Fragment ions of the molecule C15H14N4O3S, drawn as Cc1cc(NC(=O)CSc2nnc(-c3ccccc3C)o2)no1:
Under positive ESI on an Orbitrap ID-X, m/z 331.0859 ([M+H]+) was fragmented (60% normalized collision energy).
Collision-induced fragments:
large [> 30 %]: 91.0538; 117.0569; 119.0487
medium [5–30 %]: 43.0177; 44.9791; 84.0440; 87.9847; 99.0549; 109.0644; 115.0538; 116.0491; 134.0596
small [≤ 5 %]: 42.0337; 44.0493; 54.0335; 72.0439; 89.0381; 118.0647; 129.0112; 159.0550
